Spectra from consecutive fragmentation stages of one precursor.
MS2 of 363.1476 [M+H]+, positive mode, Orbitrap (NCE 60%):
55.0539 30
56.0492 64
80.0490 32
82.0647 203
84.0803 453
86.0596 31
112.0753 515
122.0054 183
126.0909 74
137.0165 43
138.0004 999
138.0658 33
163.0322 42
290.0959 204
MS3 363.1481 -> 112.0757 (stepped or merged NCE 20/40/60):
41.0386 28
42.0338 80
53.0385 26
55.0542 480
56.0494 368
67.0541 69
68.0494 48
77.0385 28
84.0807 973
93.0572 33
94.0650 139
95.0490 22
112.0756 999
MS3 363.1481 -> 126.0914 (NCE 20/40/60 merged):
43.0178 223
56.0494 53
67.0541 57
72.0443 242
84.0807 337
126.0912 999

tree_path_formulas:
C17H23N4O3S+ -(C11H13N3O2S)-> C6H10NO+
C17H23N4O3S+ -(C10H11N3O2S)-> C7H12NO+
Molecular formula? C17H22N4O3S. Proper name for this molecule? N-({5-[5-(1-ACETYLPIPERIDIN-4-YL)-1,2,4-OXADIAZOL-3-YL]THIOPHEN-2-YL}METHYL)PROPANAMIDE. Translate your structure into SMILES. CCC(=O)NCc1ccc(-c2noc(C3CCN(C(C)=O)CC3)n2)s1.
